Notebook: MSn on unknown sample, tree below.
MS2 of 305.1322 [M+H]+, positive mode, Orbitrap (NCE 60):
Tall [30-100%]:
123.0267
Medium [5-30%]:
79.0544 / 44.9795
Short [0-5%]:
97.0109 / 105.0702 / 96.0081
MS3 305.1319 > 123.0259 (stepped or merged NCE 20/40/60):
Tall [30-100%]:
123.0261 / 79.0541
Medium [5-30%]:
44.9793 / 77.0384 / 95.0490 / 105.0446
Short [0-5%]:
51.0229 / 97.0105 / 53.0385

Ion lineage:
C16H21N2O2S+ -(C9H14N2O2)-> C7H7S+
Question: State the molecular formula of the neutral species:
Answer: C16H20N2O2S
Question: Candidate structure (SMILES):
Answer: c1(C(O)CCNC(=O)NCCc2ccccc2)ccsc1
